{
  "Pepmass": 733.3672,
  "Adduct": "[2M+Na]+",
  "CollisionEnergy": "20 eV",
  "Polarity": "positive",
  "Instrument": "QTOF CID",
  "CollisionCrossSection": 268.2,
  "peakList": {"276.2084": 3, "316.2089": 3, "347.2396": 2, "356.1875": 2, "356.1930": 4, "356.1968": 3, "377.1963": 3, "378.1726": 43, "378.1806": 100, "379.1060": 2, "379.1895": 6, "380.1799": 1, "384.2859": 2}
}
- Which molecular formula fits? C20H25N3O3
